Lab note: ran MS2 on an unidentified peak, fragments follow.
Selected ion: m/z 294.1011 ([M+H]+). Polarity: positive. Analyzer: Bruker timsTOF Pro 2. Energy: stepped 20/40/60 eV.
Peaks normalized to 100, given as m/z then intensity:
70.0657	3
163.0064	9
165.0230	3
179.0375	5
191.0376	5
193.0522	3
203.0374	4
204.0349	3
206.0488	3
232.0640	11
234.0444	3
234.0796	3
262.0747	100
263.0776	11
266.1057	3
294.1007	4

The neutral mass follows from [M+H]+ as 294.1011 - 1.0073 = 293.0938 Da.
Formula: C14H16ClN3O2, +2.5 ppm, RDBE 8 (one of 38 candidates at 10 ppm).
Annotated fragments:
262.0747 C13H13ClN3O+, loss of methanol (CH4O)
232.0640 C12H11ClN3+, loss of C2H6O2
206.0488 C10H9ClN3+, loss of C4H8O2
203.0374 C11H8ClN2+, loss of C3H9NO2
191.0376 C10H8ClN2+, loss of C4H9NO2
179.0375 C9H8ClN2+, loss of C5H9NO2
163.0064 C8H4ClN2+, loss of C6H13NO2
Here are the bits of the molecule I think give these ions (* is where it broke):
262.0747 *CCN1CCN(c2cc(Cl)ccc2C#N)CC1=O
191.0376 *CCN(C*)c1cc(Cl)ccc1C#N
Best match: COCCN1CCN(c2cc(Cl)ccc2C#N)CC1=O [C14H16ClN3O2]
